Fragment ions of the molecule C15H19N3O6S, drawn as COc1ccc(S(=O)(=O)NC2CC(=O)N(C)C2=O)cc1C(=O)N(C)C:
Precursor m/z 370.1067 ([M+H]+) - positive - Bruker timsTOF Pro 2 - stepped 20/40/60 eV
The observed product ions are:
m/z = 77.039, RelativeIntensity = 11, annotation = C6H5+
m/z = 91.055, RelativeIntensity = 15, annotation = C7H7+
m/z = 118.066, RelativeIntensity = 19, annotation = C8H8N+
m/z = 133.029, RelativeIntensity = 39, annotation = C8H5O2+
m/z = 134.036, RelativeIntensity = 20
m/z = 134.061, RelativeIntensity = 12, annotation = C8H8NO+
m/z = 135.068, RelativeIntensity = 23, annotation = C8H9NO+
m/z = 146.061, RelativeIntensity = 46, annotation = C9H8NO+
m/z = 151.039, RelativeIntensity = 15
m/z = 162.056, RelativeIntensity = 12, annotation = C9H8NO2+
m/z = 163.063, RelativeIntensity = 21, annotation = C9H9NO2+
m/z = 178.087, RelativeIntensity = 58, annotation = C10H12NO2+
m/z = 194.082, RelativeIntensity = 16
m/z = 242.049, RelativeIntensity = 100, annotation = C10H12NO4S+
m/z = 325.050, RelativeIntensity = 97, annotation = C13H13N2O6S+
m/z = 370.107, RelativeIntensity = 81, annotation = C15H20N3O6S+
Collision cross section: 180.8
